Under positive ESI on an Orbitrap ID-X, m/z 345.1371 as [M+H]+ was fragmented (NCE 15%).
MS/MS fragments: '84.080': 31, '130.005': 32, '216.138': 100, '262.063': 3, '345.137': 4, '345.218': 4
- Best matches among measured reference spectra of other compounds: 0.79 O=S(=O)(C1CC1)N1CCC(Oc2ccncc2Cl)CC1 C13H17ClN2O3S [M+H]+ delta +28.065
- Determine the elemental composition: C19H21ClN2O2
- In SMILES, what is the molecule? O=C(CCc1ccccc1)N1CCC(Oc2ccncc2Cl)CC1
